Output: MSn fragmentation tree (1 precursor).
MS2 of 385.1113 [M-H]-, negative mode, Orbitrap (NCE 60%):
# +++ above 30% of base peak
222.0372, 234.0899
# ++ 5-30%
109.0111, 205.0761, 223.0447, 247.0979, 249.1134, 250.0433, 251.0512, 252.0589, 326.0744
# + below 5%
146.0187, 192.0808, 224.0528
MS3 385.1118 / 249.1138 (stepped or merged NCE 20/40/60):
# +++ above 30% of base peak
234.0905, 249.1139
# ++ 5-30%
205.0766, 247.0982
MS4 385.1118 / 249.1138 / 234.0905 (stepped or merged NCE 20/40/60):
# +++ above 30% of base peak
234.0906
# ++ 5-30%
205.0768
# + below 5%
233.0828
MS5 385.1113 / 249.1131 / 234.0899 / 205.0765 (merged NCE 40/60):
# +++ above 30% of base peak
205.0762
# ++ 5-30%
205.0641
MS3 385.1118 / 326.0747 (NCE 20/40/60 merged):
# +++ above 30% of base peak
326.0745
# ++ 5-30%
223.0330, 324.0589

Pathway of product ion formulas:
C22H17N4OS-, minus C2H5NO gives C20H12N3S-
Q: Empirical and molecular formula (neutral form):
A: C22H18N4OS
Q: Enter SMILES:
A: CNC(=O)c1ccccc1Sc1ccc2c(C=Cc3ccccn3)n[nH]c2c1
Q: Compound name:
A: Axitinib
